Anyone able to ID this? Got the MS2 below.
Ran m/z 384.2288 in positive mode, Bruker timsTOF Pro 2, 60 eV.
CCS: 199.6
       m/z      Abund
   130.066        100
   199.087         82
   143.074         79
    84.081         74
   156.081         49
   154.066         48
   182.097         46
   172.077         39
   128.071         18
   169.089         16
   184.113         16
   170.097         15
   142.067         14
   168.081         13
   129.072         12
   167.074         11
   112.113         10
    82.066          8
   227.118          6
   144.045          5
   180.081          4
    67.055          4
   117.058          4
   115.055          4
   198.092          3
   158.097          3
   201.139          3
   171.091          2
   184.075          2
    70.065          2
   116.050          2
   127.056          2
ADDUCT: [M+H]+
FORMULA: C22H29N3O3
SMILES: C1CC(c2c[nH]c3ccccc23)CCN1C(=O)C1CCCN(C(=O)OCC)C1
